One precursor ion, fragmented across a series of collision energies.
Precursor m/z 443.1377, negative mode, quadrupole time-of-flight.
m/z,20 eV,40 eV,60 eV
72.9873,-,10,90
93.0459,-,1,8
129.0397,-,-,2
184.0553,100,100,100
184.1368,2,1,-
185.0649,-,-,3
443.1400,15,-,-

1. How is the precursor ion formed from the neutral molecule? [M-H]-
2. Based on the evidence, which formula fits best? C19H23F3N4O3S
3. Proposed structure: O=C(NCC(CO)Cc1ccccc1C(F)(F)F)Nc1nnc(C2CCOCC2)s1
